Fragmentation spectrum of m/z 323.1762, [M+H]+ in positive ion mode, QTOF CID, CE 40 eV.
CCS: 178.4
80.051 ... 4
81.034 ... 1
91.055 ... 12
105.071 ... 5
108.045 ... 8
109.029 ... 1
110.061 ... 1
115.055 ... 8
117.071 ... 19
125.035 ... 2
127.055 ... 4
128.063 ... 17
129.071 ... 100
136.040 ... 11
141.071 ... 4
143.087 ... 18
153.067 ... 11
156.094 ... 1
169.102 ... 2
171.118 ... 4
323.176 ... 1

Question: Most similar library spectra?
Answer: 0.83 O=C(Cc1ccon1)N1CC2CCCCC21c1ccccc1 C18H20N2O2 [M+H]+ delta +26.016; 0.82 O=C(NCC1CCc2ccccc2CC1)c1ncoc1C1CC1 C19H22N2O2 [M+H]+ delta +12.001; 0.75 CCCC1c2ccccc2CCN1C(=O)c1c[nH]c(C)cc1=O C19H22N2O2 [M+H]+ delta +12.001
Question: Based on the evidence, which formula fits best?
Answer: C20H22N2O2
Question: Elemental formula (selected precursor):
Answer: C20H23N2O2+
Question: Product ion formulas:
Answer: 143.087 C11H11+, 129.071 C10H9+, 117.071 C9H9+
Question: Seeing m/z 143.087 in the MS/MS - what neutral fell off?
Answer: C9H12N2O2
Question: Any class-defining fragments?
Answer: 91.055 = benzyl/tropylium
Question: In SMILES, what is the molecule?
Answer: O=C(NC1C2CCC1Cc1ccccc1C2)c1ocnc1C1CC1
